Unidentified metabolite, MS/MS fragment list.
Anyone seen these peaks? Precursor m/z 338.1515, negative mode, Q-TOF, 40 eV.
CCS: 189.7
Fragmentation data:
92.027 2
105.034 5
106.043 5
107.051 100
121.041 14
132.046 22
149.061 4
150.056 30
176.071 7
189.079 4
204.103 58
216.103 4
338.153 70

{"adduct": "[M-H]-", "formula": "C19H21N3O3", "name": "2-hydroxy-4-methyl-N-[1-(pyridine-4-carbonyl)piperidin-4-yl]benzamide", "smiles": "Cc1ccc(C(=O)NC2CCN(C(=O)c3ccncc3)CC2)c(O)c1"}
